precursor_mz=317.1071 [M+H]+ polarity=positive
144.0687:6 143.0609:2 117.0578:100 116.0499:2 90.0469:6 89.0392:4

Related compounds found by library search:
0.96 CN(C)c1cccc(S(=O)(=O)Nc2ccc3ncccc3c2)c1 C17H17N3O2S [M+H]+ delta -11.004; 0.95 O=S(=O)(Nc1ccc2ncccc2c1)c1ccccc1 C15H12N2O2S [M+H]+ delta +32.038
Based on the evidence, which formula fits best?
C15H16N4O2S
Interpret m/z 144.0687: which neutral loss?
C6H9N2O2S
Moieties:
aniline nitrogen; sulfonamide; benzene ring; pyridine; imidazole
Structure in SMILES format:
CC(C)n1cnc(S(=O)(=O)Nc2ccc3ncccc3c2)c1
Which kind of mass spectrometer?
Bruker timsTOF Pro 2
CE:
60 eV
CCS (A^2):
179.6
